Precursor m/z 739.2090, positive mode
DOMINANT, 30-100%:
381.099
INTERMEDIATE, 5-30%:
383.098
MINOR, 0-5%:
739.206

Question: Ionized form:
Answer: [2M+Na]+
Question: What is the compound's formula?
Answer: C16H20ClFN2O4
Question: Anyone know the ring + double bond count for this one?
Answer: 7
Question: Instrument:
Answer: Bruker timsTOF Pro 2
Question: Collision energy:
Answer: 20 eV
Question: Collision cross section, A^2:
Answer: 250.2
